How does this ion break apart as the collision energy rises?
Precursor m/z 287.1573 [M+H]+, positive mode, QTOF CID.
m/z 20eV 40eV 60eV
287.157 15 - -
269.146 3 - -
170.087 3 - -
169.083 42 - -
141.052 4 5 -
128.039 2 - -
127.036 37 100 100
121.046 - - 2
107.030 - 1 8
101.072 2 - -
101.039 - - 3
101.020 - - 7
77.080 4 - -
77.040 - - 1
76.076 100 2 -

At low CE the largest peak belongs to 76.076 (C3H10NO+); by high CE, 127.036 (C7H5F2+) is largest.
Formula: C14H20F2N2O2
Smiles: Fc1cc(F)ccc1C(NC(=O)NCC(C)O)C(C)C
Name: 1-[1-(2,4-difluorophenyl)-2-methylpropyl]-3-[(2R)-2-hydroxypropyl]urea
